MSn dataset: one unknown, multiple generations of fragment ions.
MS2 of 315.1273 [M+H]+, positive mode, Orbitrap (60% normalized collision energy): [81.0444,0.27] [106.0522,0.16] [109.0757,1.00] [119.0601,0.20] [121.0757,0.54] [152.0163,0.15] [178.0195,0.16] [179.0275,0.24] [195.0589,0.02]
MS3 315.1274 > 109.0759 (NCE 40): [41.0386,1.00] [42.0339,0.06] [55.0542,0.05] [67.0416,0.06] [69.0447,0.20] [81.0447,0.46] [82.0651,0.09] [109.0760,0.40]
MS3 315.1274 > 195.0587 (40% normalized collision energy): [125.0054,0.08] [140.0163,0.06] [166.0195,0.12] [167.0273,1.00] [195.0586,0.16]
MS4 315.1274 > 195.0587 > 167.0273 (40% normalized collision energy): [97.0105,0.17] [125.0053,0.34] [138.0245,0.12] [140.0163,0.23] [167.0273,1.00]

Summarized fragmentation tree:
C16H19N4OS+ -(C10H10N2OS)-> C6H9N2+
C16H19N4OS+ -(C7H8N2)-> C9H11N2OS+ -(C2H4)-> C7H7N2OS+
Give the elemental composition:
C16H18N4OS
Proposed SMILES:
C1C(Cn2ccnc2)CN1c1nc2ccc(OCC)cc2s1
Which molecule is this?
6-ethoxy-2-{3-[(1H-imidazol-1-yl)methyl]azetidin-1-yl}-1,3-benzothiazole
